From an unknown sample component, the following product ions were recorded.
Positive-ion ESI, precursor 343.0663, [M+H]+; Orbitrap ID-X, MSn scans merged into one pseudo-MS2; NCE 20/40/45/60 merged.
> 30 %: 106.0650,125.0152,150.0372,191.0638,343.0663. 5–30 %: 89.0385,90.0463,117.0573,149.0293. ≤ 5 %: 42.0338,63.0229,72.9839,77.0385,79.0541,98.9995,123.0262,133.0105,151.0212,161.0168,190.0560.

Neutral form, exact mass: 342.0594
Precursor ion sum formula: C18H16ClN2OS+
What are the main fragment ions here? 191.0638 C10H11N2S+, 125.0152 C7H6Cl+, 117.0573 C8H7N+, 106.0650 C7H8N+, 89.0385 C7H5+
Which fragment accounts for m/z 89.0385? C7H5+
Which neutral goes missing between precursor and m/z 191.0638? C8H5ClO
Motif-indicating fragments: 125.0152 = chlorobenzyl
Assigned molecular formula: C18H15ClN2OS
DBE: 12
Which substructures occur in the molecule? amide; benzene ring; thiazole; aryl chloride
Structural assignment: n1c(-c2cccc(NC(=O)Cc3ccc(Cl)cc3)c2)csc1C
Name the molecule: 2-(4-chlorophenyl)-N-[3-(2-methyl-1,3-thiazol-4-yl)phenyl]acetamide
